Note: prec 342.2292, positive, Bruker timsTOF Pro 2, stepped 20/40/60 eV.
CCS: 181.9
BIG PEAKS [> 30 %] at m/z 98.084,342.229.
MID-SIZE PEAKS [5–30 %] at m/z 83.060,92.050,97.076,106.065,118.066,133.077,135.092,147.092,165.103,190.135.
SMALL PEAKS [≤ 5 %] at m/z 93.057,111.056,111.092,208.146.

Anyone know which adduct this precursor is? [M+H]+
So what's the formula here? C19H27N5O
What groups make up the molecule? tertiary amine; pyridine; piperazine; imidazole
Connectivity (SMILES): Cn1ccnc1C1OCCC1CN1CCN(Cc2ccccn2)CC1
